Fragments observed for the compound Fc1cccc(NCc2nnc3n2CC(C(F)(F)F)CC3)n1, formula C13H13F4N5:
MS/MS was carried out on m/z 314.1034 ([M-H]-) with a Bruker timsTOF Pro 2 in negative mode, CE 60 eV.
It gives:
mz,intensity
91.030,100
111.036,70
108.025,12
73.021,10
141.044,4
68.998,4
105.045,4
CCS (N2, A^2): 165.3
